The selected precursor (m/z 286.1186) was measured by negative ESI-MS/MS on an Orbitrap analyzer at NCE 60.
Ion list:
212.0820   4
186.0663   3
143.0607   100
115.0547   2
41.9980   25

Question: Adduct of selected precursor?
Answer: [M-H]-
Question: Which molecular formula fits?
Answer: C15H17N3O3
Question: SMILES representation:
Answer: O=C(O)CCCCNC(=O)c1ccc(-c2ccn[nH]2)cc1
